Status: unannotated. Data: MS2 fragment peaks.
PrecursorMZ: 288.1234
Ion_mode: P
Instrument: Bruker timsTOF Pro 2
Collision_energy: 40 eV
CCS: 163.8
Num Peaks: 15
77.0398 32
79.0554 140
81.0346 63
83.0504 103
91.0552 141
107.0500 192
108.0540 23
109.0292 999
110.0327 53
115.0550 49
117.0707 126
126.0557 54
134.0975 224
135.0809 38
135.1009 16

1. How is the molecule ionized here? [M+H]+
2. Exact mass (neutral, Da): 287.1158
3. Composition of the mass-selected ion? C16H18NO4+
4. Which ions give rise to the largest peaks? 134.0975 C9H12N+, 117.0707 C9H9+, 109.0292 C6H5O2+, 107.0500 C7H7O+, 91.0552 C7H7+, 83.0504 C5H7O+, 81.0346 C5H5O+, 79.0554 C6H7+
5. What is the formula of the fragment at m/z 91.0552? C7H7+
6. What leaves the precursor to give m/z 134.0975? C7H6O4
7. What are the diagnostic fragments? 77.0398 = phenyl
8. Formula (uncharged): C16H17NO4
9. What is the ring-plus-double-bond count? 9
10. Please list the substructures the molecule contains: carboxylic acid, amide, benzene ring, furan
11. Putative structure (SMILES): CCC(NC(=O)c1coc(C)c1)(C(=O)O)c1ccccc1
